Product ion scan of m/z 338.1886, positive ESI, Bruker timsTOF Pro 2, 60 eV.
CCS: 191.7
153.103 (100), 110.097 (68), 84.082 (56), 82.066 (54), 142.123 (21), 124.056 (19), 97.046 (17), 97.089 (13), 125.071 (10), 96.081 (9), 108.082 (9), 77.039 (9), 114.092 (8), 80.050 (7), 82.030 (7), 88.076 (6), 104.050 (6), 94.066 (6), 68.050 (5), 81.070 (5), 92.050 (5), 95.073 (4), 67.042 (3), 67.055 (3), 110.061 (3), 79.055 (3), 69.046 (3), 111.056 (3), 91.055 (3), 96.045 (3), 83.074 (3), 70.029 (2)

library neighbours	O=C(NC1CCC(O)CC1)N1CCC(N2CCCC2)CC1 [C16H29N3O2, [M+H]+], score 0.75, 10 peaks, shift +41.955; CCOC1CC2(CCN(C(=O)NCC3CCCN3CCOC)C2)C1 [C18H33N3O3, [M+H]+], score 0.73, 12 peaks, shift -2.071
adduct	[M+H]+
formula	C17H24FN3O3
precursor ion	C17H25FN3O3+
diagnostic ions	84.082 = tetrahydropyridinium (piperidine type)
smiles	COCCN1CCCC(NC(=O)C(=O)Nc2cc(C)ccc2F)C1
name	N'-(2-fluoro-5-methylphenyl)-N-[1-(2-methoxyethyl)piperidin-3-yl]ethanediamide
